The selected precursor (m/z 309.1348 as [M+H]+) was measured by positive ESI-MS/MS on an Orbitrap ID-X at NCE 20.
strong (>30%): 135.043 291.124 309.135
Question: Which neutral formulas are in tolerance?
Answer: C8H18FN8O2P (+0.3 ppm), C17H16N4O2 (+0.6 ppm), C11H21ClF4N2O (-1.1 ppm), C9H20N6O4S (+2.8 ppm); 19 CHNOPSFCl formulas within 5 ppm
Question: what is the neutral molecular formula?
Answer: C17H16N4O2
Question: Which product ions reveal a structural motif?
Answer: 135.043 = methylenedioxybenzyl or methoxybenzoyl
Question: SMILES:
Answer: COc1ccc(C(=O)Nc2cccn3nc(C4CC4)nc23)cc1
Question: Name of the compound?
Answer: N-{2-CYCLOPROPYL-[1,2,4]TRIAZOLO[1,5-A]PYRIDIN-8-YL}-4-METHOXYBENZAMIDE
